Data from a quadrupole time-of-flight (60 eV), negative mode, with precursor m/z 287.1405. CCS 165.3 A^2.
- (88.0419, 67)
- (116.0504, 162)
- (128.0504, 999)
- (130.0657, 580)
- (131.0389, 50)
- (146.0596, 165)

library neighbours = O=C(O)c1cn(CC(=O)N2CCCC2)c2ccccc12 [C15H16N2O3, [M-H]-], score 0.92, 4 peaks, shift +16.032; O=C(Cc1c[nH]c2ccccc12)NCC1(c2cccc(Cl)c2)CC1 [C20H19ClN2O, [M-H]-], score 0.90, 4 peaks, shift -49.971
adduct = [M-H]-
formula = C16H20N2O3
fragments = 130.0657 C9H8N-, 128.0504 C9H6N-, 116.0504 C8H6N-, 88.0419 C3H6NO2-
smiles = c12ccccc1c(CC(=O)NCCC(=O)OC(C)C)c[nH]2
